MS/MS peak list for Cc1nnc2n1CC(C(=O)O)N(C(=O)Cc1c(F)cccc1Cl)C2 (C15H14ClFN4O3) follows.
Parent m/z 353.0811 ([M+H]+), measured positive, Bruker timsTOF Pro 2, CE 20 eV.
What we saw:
mass/charge	height	Ion
353.082	80	C15H15ClFN4O3+
335.071	17	C15H13ClFN4O2+
309.092	16	C14H15ClFN4O+
183.088	42	C7H11N4O2+
165.078	3
143.006	14	C7H5ClF+
139.098	100	C6H11N4+
96.057	9
